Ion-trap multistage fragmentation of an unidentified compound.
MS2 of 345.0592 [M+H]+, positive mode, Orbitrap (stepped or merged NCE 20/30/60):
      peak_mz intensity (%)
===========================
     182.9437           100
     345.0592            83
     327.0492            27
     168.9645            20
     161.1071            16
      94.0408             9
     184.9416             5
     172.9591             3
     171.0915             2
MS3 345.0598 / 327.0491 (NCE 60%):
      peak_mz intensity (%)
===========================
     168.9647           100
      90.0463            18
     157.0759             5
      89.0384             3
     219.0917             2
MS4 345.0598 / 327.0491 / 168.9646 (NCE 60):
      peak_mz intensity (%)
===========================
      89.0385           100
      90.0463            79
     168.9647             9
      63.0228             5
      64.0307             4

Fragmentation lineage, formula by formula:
C17H18BrN2O+, minus H2O gives C17H16BrN2+
FORMULA: C17H17BrN2O
SMILES: c1ccc(Br)c(C(=O)Nc2ccccc2N2CCCC2)c1
